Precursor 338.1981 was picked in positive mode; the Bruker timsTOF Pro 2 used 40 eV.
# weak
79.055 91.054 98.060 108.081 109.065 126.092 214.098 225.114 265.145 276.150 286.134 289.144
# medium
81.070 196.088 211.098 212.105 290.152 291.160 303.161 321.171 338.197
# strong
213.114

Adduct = [M+H]+
Formula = C19H23N5O
Smiles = NC12CCC(CNc3nc(-c4ccccn4)nc4c3CCC4)(C1)OC2
